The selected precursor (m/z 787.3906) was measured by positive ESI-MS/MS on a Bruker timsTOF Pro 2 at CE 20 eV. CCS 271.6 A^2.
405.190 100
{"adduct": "[2M+Na]+", "neutral_mass": "382.2005", "formula": "C21H26N4O3", "fragments": "405.190 C21H26N4NaO3+"}
